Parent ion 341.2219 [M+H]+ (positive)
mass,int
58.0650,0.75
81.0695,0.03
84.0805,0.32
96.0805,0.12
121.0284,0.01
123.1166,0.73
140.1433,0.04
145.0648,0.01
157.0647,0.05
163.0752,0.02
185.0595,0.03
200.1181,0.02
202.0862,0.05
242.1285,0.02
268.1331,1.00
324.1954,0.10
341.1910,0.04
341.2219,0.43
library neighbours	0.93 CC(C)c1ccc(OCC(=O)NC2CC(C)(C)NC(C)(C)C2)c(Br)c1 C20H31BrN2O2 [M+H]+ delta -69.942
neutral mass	340.2151
candidate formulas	C21H28N2O2 (-1.3 ppm), C12H30FN6O2P (-1.7 ppm), C13H30ClFN6O (-2.2 ppm), C14H25FN8O (+3.2 ppm), C15H34Cl2N4 (-4.2 ppm); 14 CHNOPSFCl formulas within 5 ppm
formula	C21H28N2O2
fragments	324.1954 C21H26NO2+, 268.1331 C17H18NO2+, 202.0862 C12H12NO2+, 157.0647 C11H9O+, 123.1166 C9H15+, 96.0805 C6H10N+, 84.0805 C5H10N+, 58.0650 C3H8N+
diagnostic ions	84.0805 = tetrahydropyridinium (piperidine type)
groups	amide; secondary amine; benzene ring; piperidine
smiles	CC1(C)CC(NC(=O)COc2ccc3ccccc3c2)CC(C)(C)N1
instrument	Orbitrap ID-X
collision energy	30% (normalized)
